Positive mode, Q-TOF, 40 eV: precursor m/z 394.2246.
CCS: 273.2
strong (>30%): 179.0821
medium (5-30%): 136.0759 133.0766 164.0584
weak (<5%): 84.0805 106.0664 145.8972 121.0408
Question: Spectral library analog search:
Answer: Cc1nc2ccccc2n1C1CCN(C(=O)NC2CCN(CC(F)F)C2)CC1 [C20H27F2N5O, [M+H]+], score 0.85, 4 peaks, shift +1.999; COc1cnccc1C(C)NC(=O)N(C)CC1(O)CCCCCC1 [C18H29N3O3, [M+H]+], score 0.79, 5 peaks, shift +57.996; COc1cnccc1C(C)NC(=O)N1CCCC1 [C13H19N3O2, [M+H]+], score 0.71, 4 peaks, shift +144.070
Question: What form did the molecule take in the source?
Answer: [M+H]+
Question: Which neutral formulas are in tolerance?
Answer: C17H30F3N5S (-0.2 ppm), C22H27N5O2 (+2.2 ppm), C22H35NOS2 (+3.3 ppm), C17H27F4N5O (+5.5 ppm), C19H28F5N3 (-7.7 ppm); 45 CHNOPSFCl formulas within 10 ppm
Question: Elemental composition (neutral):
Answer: C22H27N5O2
Question: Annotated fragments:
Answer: 179.0821 C9H11N2O2+, 136.0759 C8H10NO+, 133.0766 C8H9N2+, 84.0805 C5H10N+
Question: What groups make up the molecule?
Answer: methoxy; urea; benzene ring; pyridine; piperidine; imidazole
Question: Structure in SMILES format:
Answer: COc1cnccc1C(C)NC(=O)N1CCC(n2c(C)nc3ccccc32)CC1
